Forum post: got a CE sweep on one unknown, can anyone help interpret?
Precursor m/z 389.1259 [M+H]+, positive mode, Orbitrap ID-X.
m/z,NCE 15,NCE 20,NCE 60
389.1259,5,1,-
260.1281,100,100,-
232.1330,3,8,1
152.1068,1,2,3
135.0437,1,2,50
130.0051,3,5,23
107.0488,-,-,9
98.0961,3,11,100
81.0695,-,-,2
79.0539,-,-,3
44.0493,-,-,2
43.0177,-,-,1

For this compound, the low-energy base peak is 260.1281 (C15H18NO3+) and the high-energy base peak is 98.0961 (C6H12N+).
{"fragments": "260.1281 C15H18NO3+; 135.0437 C8H7O2+; 130.0051 C5H5ClNO+; 98.0961 C6H12N+", "formula": "C20H21ClN2O4", "smiles": "O=C(C1COc2ccccc2O1)N1CCC(COc2ccncc2Cl)CC1", "name": "3-chloro-4-{[1-(2,3-dihydro-1,4-benzodioxine-2-carbonyl)piperidin-4-yl]methoxy}pyridine"}
